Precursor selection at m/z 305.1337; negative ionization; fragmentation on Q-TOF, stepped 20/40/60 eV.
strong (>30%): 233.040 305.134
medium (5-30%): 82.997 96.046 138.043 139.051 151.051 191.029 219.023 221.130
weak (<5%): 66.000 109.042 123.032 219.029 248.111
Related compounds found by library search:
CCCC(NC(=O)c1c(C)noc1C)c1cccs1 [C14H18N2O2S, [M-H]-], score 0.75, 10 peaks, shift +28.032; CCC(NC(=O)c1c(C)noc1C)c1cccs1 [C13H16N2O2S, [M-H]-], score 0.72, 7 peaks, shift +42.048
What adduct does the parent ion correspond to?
[M-H]-
Which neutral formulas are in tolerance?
C9H22N8S2 (+0.3 ppm), C16H22N2O2S (+2.5 ppm), C13H20F2N2O4 (+6.1 ppm); 32 CHNOPSFCl formulas within 10 ppm
Which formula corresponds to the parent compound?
C16H22N2O2S
Please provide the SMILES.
CCC(CC)C(NC(=O)c1c(C)noc1C)c1cccs1
Identify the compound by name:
N-[2-ethyl-1-(thiophen-2-yl)butyl]-3,5-dimethyl-1,2-oxazole-4-carboxamide
